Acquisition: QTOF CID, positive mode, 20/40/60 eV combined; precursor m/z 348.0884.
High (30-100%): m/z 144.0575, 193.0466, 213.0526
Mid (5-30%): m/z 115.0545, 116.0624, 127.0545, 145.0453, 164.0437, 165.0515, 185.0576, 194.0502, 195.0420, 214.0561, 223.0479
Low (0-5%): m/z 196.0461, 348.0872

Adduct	[M+H]+
Formula	C15H16F3NO3S
Fragments	213.0526 C11H8F3O+, 195.0420 C11H6F3+, 185.0576 C10H8F3+, 165.0515 C10H7F2+, 144.0575 C10H8O+
Smiles	O=C(NC1CCS(=O)(=O)C1)C1CC1c1cccc(C(F)(F)F)c1
Name	N-(1,1-dioxo-1lambda6-thiolan-3-yl)-2-[3-(trifluoromethyl)phenyl]cyclopropane-1-carboxamide
